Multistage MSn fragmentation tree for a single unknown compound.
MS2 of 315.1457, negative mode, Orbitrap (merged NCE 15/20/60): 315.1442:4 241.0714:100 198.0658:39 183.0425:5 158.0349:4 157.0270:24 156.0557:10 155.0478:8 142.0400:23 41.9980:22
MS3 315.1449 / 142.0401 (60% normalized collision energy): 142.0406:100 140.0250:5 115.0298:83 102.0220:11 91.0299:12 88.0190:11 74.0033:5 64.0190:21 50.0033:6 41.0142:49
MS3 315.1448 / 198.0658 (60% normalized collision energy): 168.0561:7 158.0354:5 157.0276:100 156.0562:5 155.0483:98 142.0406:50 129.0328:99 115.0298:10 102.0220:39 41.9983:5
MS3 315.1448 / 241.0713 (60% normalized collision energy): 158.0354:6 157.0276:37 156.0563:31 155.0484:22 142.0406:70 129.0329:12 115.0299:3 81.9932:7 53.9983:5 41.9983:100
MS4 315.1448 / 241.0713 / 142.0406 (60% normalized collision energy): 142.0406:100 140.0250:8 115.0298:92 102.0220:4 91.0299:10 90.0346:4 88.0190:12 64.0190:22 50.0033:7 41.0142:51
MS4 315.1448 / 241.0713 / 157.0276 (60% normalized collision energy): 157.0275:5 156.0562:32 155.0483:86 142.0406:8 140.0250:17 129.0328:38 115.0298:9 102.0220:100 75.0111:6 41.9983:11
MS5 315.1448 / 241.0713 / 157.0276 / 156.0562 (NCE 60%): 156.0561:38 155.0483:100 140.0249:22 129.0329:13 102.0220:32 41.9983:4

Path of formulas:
C16H19N4O3-, minus C8H15NO3 gives C8H4N3-
C16H19N4O3-, minus C5H11NO2 gives C11H8N3O-
C16H19N4O3-, minus C4H10O gives C12H9N4O2-, minus C4H5NO2 gives C8H4N3-
C16H19N4O3-, minus C4H10O gives C12H9N4O2-, minus C4H6NO gives C8H3N3O-
1. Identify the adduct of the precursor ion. [M-H]-
2. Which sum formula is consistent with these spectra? C16H20N4O3
3. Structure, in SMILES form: O=C1Nc2ccc(C#N)cc2NC(C)C1NC(=O)OC(C)(C)C
